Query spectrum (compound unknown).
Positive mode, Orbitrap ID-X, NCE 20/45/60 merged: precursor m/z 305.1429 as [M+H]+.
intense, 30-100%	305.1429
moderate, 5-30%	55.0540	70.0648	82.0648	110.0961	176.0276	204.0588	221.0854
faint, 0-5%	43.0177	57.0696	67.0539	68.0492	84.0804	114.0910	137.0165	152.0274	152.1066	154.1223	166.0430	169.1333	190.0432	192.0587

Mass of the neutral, [M+H]+ basis: 305.1429 - 1.0073 = 304.1356 Da
Accurate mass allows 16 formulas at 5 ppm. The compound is C15H20N4OS (-0.5 ppm, 8 rings plus double bonds).
Assigned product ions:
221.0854 C10H13N4S+, loss of C5H8O
204.0588 C10H10N3S+, loss of C5H11NO
192.0587 C9H10N3S+, loss of C6H11NO
176.0276 C8H6N3S+, loss of C7H15NO
110.0961 C7H12N+, loss of C8H9N3OS
82.0648 C5H8N+, loss of C10H13N3OS
70.0648 C4H8N+, loss of C11H13N3OS; pyrrolinium (proline/pyrrolidine immonium)
67.0539 C5H7+, loss of C10H14N4OS
55.0540 C4H7+, loss of C11H14N4OS
Suggested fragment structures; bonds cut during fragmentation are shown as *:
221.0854 *N1CCC(Nc2ncnc3ccsc23)C1
204.0588 *CCC(C*)Nc1ncnc2ccsc12
70.0648 *C1CCN(*)C1
Match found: C15H20N4OS / c1nc(NC2CCN(C3CCOCC3)C2)c2sccc2n1
